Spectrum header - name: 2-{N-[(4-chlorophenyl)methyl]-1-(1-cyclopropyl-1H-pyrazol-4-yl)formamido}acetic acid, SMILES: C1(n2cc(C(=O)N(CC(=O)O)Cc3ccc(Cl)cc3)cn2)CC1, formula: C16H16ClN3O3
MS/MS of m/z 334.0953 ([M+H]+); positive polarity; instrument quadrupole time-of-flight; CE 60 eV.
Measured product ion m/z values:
- large, > 30 %: 95.0244 [C4H3N2O+]; 125.0156 [C7H6Cl+]; 135.0558 [C7H7N2O+]
- medium, 5–30 %: 89.0393 [C7H5+]; 99.0008
- small, ≤ 5 %: 107.0609 [C6H7N2+]
Collision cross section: 262.1
